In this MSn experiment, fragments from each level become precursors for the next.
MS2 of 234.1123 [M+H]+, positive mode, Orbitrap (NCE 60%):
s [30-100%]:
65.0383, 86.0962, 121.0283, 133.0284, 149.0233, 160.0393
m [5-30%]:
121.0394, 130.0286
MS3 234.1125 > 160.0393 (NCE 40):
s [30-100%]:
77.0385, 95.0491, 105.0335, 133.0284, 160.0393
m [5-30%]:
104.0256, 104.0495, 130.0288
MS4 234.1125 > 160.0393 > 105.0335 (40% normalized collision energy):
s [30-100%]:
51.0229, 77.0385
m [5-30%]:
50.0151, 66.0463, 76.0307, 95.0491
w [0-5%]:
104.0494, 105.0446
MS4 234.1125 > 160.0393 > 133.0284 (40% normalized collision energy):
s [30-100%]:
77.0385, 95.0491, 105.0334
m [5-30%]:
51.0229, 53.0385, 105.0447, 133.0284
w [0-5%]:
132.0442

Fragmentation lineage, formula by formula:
C13H16NO3+ -(C4H10O)-> C9H6NO2+ -(C2HNO)-> C7H5O+
C13H16NO3+ -(C4H10O)-> C9H6NO2+ -(CHN)-> C8H5O2+
Molecular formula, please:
C13H15NO3
What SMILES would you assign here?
C1CCCCN1C(=O)c1ccccc1C(=O)O
